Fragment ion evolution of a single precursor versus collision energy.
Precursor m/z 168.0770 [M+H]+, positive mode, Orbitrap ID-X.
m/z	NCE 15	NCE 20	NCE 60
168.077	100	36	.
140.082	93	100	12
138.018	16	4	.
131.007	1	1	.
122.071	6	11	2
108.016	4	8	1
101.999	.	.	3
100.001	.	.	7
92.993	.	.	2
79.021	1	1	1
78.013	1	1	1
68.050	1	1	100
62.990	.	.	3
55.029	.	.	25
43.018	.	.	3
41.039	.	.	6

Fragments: 140.082 C6H10N3O+; 122.071 C6H8N3+
Formula: C7H9N3O2
Smiles: O=C(O)Cc1nc(C2CC2)n[nH]1
